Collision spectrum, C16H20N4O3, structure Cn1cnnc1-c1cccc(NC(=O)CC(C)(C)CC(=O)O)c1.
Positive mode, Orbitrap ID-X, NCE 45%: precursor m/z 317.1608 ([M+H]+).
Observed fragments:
>30%: m/z 299.1503 [C16H19N4O2+]	175.0978 [C9H11N4+]	201.0770 [C10H9N4O+]
5-30%: m/z 217.1084 [C11H13N4O+]	271.1554 [C15H19N4O+]	83.0490 [C5H7O+]	257.1396 [C14H17N4O+]	239.1292 [C14H15N4+]
<5%: m/z 243.0877	199.0978 [C11H11N4+]	158.0711 [C9H8N3+]	317.1610 [C16H21N4O3+]
